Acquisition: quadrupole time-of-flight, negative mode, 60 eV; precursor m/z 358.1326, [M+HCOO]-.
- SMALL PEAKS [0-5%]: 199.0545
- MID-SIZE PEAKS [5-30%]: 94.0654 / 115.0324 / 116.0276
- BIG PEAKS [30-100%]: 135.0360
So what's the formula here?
C16H16FN5O
Fragment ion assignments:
135.0360 C7H4FN2-; 94.0654 C6H8N-
What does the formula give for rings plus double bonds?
11
Contained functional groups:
amide, aniline nitrogen, nitrile, benzene ring, pyrrolidine, pyrazole, aryl fluoride
Give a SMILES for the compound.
Cn1cc(C2CN(c3cccc(F)c3C#N)CC2C(N)=O)cn1
Known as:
(3R,4S)-1-(2-cyano-3-fluorophenyl)-4-(1-methyl-1H-pyrazol-4-yl)pyrrolidine-3-carboxamide
